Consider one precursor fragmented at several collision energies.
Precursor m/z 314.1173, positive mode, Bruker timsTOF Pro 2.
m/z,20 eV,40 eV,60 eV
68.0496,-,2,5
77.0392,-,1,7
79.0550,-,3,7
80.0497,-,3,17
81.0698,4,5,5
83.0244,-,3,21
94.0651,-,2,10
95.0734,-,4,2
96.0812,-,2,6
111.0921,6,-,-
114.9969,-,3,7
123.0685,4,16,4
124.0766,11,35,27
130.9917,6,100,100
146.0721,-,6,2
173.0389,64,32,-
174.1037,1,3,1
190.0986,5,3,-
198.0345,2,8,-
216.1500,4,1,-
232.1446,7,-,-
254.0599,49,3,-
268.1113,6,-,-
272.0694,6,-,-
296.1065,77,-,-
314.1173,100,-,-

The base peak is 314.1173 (C13H20N3O4S+) when the collision energy is low and 130.9917 (C3H3N2O2S+) when it is high.
Q: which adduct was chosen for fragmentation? [M+H]+
Determine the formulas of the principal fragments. 296.1065 C13H18N3O3S+, 254.0599 C10H12N3O3S+, 173.0389 C6H9N2O2S+, 130.9917 C3H3N2O2S+, 124.0766 C7H10NO+, 123.0685 C7H9NO+, 94.0651 C6H8N+, 80.0497 C5H6N+
Predicted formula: C13H19N3O4S
Suggested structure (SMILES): CC(C)n1cc(S(=O)(=O)N2C3CCC2C(C(=O)O)C3)cn1
